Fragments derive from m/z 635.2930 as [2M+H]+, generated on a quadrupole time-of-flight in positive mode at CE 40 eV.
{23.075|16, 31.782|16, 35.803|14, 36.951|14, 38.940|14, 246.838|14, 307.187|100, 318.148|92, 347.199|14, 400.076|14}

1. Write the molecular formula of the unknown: C18H20FNO3
